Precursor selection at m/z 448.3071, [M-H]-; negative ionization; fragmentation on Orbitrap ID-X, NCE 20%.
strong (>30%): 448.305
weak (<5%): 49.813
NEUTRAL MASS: 449.3141
FORMULA: C26H43NO5
